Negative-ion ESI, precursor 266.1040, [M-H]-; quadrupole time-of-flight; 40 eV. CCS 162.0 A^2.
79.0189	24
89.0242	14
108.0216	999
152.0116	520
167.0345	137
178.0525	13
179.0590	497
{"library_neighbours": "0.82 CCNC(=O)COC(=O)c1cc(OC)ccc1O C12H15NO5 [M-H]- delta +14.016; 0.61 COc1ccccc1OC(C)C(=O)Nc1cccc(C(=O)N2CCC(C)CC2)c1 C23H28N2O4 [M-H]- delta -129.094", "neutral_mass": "267.1107", "candidate_formulas": "C10H18FNO6 (-2.0 ppm), C13H17NO5 (+2.3 ppm), C8H18ClN5O3 (+5.5 ppm); 14 CHNOPSFCl formulas within 10 ppm", "formula": "C13H17NO5", "smiles": "CCNC(=O)C(C)OC(=O)c1cc(OC)ccc1O"}
